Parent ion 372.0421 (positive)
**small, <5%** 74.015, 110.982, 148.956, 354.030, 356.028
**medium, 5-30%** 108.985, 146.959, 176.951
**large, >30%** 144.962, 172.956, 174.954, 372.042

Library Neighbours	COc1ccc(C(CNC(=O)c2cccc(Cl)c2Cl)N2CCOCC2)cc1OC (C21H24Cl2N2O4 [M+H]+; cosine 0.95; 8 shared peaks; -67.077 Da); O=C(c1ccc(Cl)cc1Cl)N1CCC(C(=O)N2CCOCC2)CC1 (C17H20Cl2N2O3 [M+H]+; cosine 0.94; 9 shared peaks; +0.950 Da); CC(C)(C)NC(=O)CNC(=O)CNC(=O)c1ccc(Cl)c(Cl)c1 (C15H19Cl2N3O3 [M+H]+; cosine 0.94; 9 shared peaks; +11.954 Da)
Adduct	[M+H]+
Candidate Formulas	C10H17Cl2F2NO7 (-0.5 ppm), C17H11Cl2N5O (+2.0 ppm), C10H7F2N9O3S (-3.3 ppm); 161 CHNOPSFCl formulas within 10 ppm
Formula	C17H11Cl2N5O
Smiles	Cc1nc(NC(=O)c2ccc(Cl)cc2Cl)n(-c2ccc(C#N)cc2)n1
Name	2,4-dichloro-N-[1-(4-cyanophenyl)-3-methyl-1H-1,2,4-triazol-5-yl]benzamide
Instrument	Bruker timsTOF Pro 2
Collision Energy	20/40/60 eV combined
Ccs	185.7
